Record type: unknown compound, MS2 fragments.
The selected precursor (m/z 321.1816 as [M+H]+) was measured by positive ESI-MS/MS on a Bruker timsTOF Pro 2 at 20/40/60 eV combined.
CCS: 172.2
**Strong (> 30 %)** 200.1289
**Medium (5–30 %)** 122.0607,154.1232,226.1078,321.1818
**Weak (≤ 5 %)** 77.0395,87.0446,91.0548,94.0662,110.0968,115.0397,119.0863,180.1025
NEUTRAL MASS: 320.1736
PRECURSOR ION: C17H25N2O4+
FRAGMENTS: 226.1078 C11H16NO4+; 200.1289 C10H18NO3+; 154.1232 C9H16NO+; 122.0607 C7H8NO+; 94.0662 C6H8N+
FORMULA: C17H24N2O4
GROUPS: carboxylic acid; amide; piperidine
SMILES: Cc1cc(C)c(C(=O)N2CCC(C3CCC(C(=O)O)O3)CC2)[nH]1
